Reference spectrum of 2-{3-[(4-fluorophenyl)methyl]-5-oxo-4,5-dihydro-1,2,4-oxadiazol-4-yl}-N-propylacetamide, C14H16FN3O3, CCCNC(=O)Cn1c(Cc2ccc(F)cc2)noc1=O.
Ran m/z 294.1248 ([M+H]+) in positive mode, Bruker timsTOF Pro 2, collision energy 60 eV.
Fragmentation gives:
135.049 999
109.045 815
108.038 212
83.030 199
124.056 93
122.041 80
107.030 69
149.051 41
95.029 40
97.045 39
150.060 37
134.040 34
146.040 32
89.039 32
96.037 21
CCS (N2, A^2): 159.2
